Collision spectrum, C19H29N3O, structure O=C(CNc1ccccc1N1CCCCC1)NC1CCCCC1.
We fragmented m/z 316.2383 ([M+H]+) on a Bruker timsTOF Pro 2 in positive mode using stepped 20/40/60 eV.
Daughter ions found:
118.054 = 5 (C7H6N2+); 119.061 = 13 (C7H7N2+); 120.069 = 5 (C7H8N2+); 130.066 = 2 (C9H8N+); 131.063 = 3 (C8H7N2+)
132.070 = 2 (C8H8N2+); 133.077 = 6 (C8H9N2+); 145.077 = 6 (C9H9N2+); 146.085 = 7 (C9H10N2+); 161.109 = 2 (C10H13N2+)
173.108 = 27 (C11H13N2+); 175.122 = 2 (C11H15N2+); 176.131 = 2 (C11H16N2+); 189.140 = 63 (C12H17N2+); 217.134 = 2 (C13H17N2O+)
316.240 = 100 (C19H30N3O+)
